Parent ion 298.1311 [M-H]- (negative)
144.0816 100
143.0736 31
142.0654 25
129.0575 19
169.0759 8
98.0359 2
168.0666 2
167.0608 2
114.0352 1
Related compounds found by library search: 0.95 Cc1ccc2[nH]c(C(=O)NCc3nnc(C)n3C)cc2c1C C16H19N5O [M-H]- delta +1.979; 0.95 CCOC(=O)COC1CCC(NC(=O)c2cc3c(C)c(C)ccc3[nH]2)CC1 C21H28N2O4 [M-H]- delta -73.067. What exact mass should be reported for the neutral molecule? 299.1382. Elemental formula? C15H17N5O2. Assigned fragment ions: 144.0816 C10H10N-; 143.0736 C10H9N-; 142.0654 C10H8N-. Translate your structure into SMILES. Cc1ccc2[nH]c(C(=O)NCc3n[nH]c(=O)n3C)cc2c1C. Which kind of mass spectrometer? Bruker timsTOF Pro 2. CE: 60 eV. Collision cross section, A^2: 176.7.
